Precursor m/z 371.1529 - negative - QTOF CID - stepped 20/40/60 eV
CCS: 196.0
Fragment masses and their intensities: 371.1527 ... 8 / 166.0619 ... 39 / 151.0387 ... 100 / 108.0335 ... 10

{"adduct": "[M-H]-", "neutral_mass": "372.1598", "candidate_formulas": "C19H21FN4O3 (+1.1 ppm), C13H27Cl2FN6O (-1.5 ppm), C13H22FN8O2P (+3.9 ppm), C15H25FN6S2 (+9.6 ppm); 82 CHNOPSFCl formulas within 10 ppm", "formula": "C19H21FN4O3", "groups": "amide; methoxy; urea; benzene ring; pyridine; pyrrolidine; aryl fluoride", "smiles": "COc1ncc(NC(=O)N2CCCC2Cc2cccc(F)c2)cc1C(N)=O", "name": "5-({2-[(3-fluorophenyl)methyl]pyrrolidine-1-carbonyl}amino)-2-methoxypyridine-3-carboxamide"}
